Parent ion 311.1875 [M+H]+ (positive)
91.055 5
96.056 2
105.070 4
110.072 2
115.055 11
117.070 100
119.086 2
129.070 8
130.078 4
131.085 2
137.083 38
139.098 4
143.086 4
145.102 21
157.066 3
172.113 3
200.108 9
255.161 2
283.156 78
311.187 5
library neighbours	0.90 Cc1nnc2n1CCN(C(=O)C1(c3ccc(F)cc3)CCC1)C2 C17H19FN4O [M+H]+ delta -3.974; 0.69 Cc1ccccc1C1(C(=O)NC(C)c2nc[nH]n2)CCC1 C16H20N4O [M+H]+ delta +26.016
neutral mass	310.1794
formula	C18H22N4O
rdbe	10
smiles	Cc1cccc(C2(C(=O)N3CCn4c(C)nnc4C3)CCC2)c1
instrument	Bruker timsTOF Pro 2
collision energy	40 eV
ccs	170.5
